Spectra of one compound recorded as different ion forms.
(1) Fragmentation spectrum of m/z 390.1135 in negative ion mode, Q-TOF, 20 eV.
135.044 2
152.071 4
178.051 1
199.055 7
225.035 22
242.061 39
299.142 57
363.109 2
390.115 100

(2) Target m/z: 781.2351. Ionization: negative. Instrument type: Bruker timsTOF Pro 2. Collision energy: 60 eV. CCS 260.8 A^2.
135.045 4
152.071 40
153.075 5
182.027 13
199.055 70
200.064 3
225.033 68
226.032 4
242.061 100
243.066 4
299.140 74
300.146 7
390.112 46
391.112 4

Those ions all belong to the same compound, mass 391.1208 from 390.1135 as [M-H]-; 391.1212 from 781.2351 as [2M-H]-.
Elemental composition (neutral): C18H21N3O5S
Which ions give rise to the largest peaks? from the [M-H]- precursor, 299.142 C17H19N2O3-; 242.061 C9H12N3O3S-; 152.071 C8H10NO2-
Putative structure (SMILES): CC(NC(=O)NCCc1ccc2c(c1)OCO2)c1cccc(S(N)(=O)=O)c1
Can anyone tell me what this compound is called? 3-[2-(1,3-dioxaindan-5-yl)ethyl]-1-[1-(3-sulfamoylphenyl)ethyl]urea
